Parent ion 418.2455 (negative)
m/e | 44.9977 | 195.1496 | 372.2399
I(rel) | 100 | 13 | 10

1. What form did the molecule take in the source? [M+HCOO]-
2. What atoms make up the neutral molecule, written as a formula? C20H31N5O2
3. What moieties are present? amide, urea, piperazine, imidazole
4. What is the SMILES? CC(=O)N1CCN(C(=O)NCc2cnc3n2CCCC3)CC12CCCCC2
5. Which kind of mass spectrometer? Orbitrap ID-X
6. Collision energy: 20% (normalized)
